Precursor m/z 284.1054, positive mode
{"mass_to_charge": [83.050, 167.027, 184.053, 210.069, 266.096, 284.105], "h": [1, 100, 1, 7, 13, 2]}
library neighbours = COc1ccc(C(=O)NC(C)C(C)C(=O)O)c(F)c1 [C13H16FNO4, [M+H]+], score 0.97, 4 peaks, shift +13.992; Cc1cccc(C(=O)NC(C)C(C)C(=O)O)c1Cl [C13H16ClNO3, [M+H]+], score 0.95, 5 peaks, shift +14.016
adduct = [M+H]+
neutral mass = 283.0975
formula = C14H18ClNO3
fragments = 266.096 C14H17ClNO2+; 210.069 C11H13ClNO+; 167.027 C9H8ClO+
smiles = Cc1cc(Cl)c(C(=O)NC(C)C(C)C(=O)O)cc1C
name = 3-[(2-chloro-4,5-dimethylphenyl)formamido]-2-methylbutanoic acid
instrument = Bruker timsTOF Pro 2
collision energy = 20 eV
ccs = 162.5
